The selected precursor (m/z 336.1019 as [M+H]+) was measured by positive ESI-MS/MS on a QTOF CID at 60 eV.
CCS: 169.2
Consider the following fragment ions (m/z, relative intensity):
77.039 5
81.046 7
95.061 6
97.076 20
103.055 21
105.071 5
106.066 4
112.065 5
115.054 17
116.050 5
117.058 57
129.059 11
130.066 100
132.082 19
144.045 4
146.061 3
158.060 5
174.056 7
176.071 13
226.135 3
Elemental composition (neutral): C15H17N3O4S. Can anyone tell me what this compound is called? 1-[(1,4-dimethyl-1H-pyrazol-5-yl)sulfonyl]-1,2,3,4-tetrahydroquinoline-5-carboxylic acid. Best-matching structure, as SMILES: C1Cc2c(C(=O)O)cccc2N(S(=O)(=O)c2c(C)cnn2C)C1.
